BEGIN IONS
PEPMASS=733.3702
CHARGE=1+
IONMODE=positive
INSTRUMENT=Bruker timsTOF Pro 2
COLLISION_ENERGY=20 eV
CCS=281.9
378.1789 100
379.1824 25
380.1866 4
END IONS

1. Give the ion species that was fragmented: [2M+Na]+
2. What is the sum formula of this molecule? C20H25N3O3
